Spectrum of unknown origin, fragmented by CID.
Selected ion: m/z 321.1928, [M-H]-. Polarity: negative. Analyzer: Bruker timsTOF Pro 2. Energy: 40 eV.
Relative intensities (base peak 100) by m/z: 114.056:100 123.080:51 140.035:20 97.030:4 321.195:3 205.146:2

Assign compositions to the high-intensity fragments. 140.035 C6H6NO3-, 114.056 C5H8NO2-, 97.030 C5H5O2-. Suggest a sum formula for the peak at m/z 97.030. C5H5O2-. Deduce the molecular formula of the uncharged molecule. C16H26N4O3. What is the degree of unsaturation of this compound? 6. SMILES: CC(C)Cn1ncc(NC(=O)NC2CC(C(=O)O)C2)c1C(C)C.
